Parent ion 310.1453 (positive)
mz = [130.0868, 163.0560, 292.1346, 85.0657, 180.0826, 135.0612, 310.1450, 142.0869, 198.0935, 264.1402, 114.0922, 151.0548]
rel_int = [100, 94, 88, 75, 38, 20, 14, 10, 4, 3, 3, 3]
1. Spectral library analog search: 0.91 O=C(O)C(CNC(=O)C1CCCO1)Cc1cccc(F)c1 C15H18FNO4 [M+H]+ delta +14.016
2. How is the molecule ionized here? [M+H]+
3. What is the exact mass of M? 309.1376
4. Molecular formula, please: C16H20FNO4
5. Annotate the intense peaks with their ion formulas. 292.1346 C16H19FNO3+, 163.0560 C10H8FO+, 130.0868 C6H12NO2+
6. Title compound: 2-[(3-fluorophenyl)methyl]-3-[(oxan-2-yl)formamido]propanoic acid
7. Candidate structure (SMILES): O1CCCCC1C(=O)NCC(Cc1cccc(F)c1)C(=O)O
8. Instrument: Bruker timsTOF Pro 2
9. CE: 20 eV
10. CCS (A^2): 167.2
